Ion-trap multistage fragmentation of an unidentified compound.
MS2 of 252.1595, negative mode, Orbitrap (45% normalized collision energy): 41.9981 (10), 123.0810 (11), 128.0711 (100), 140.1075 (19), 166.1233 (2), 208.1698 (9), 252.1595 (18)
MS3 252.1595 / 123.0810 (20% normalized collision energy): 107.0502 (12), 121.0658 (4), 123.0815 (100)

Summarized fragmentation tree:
C14H22NO3-, minus C6H11NO2 gives C8H11O-
What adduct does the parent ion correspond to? [M-H]-. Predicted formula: C14H23NO3. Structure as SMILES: CC1(C)C(C(=O)N2CCC(C(=O)O)CC2)C1(C)C.
